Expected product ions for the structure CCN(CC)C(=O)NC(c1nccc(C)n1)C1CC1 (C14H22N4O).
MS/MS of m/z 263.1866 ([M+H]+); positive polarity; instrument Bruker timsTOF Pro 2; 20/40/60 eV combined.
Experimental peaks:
Weak: 104.049
Medium: 72.045 74.097 100.076 131.061 145.076 190.098 263.188
Strong: 132.069 147.092
